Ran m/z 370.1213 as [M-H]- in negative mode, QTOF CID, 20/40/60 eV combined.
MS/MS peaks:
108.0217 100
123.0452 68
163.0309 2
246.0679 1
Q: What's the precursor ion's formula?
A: C19H17FN3O4-
Q: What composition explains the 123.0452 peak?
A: C7H7O2-
Q: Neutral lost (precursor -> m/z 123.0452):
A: C12H10FN3O2
Q: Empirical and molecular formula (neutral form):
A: C19H18FN3O4
Q: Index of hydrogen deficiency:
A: 12
Q: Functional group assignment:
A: amide; methoxy; benzene ring; pyrimidine; aryl fluoride
Q: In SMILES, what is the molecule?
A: COc1ccccc1OCCNC(=O)Cn1cnc2cc(F)ccc2c1=O
